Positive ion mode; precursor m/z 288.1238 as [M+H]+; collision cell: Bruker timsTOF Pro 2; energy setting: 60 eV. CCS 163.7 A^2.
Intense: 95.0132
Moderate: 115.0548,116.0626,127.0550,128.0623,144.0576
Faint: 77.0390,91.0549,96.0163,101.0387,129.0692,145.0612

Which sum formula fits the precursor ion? C16H18NO4+
Fragment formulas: 144.0576 C10H8O+; 115.0548 C9H7+; 95.0132 C5H3O2+
Calculated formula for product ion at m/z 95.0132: C5H3O2+
Fragment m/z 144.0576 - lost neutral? C6H10NO3
Which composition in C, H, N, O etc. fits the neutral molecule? C16H17NO4
What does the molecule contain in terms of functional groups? amide, alcohol, methoxy, benzene ring, pyrrolidine, furan
Predicted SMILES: COc1cccc(C2CC(O)CN2C(=O)c2ccco2)c1
